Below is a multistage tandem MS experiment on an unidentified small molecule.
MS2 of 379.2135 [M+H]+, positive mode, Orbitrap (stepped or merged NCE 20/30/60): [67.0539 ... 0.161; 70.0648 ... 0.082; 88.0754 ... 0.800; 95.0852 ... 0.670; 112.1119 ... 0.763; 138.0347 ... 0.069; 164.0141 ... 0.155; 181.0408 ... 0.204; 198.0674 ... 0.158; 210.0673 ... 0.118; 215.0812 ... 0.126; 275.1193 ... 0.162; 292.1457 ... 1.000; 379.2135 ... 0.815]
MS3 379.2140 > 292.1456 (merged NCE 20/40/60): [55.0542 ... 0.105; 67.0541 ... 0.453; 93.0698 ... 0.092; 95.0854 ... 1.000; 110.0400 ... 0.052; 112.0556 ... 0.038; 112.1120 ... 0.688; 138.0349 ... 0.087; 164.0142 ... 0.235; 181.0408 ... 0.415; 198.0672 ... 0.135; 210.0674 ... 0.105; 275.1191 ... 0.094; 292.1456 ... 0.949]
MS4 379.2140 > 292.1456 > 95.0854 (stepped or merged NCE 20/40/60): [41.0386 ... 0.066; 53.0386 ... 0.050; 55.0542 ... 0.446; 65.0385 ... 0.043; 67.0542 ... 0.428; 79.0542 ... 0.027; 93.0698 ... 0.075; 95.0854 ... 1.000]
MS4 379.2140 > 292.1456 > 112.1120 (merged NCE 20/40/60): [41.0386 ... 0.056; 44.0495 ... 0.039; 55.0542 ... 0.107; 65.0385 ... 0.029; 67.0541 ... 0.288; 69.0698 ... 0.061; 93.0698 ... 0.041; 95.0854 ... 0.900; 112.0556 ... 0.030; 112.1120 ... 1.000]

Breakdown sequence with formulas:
C19H28FN4O3+ -(C4H9NO)-> C15H19FN3O2+ -(C8H8FN3O2)-> C7H11+
C19H28FN4O3+ -(C4H9NO)-> C15H19FN3O2+ -(C8H5FN2O2)-> C7H14N+
{"formula": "C19H27FN4O3", "smiles": "NC(=O)c1ccc(F)c(NC(=O)NCC2(N3CCOCC3)CCCCC2)c1"}
